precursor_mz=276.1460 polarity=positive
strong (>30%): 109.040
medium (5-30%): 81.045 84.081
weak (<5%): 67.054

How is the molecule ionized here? [M+H]+
Which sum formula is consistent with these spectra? C13H17N5O2
Parent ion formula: C13H18N5O2+
Peak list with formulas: 109.040 C5H5N2O+, 84.081 C5H10N+, 81.045 C4H5N2+
Substructures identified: amide, pyrazole
Name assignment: 4-methyl-N-[(1S,2R)-2-(1H-pyrazol-4-yloxy)cyclopentyl]-1H-pyrazole-3-carboxamide
Elucidated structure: Cc1c[nH]nc1C(=O)NC1CCCC1Oc1cn[nH]c1
Instrument: Bruker timsTOF Pro 2
Which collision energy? 60 eV
Collision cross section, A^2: 165.8
